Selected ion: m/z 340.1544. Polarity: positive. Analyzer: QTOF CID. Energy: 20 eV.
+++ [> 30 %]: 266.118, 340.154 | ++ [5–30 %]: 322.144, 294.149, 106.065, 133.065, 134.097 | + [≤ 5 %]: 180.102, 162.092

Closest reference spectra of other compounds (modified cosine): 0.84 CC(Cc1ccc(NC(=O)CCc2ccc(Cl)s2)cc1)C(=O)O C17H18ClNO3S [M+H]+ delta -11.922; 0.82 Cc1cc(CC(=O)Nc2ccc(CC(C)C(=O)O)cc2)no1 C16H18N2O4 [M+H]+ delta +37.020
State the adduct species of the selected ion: [M+H]+
Determine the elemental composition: C20H21NO4
Identify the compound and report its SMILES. CC(Cc1ccc(NC(=O)Cc2ccc3c(c2)CCO3)cc1)C(=O)O
Name: 3-{4-[2-(2,3-dihydro-1-benzofuran-5-yl)acetamido]phenyl}-2-methylpropanoic acid
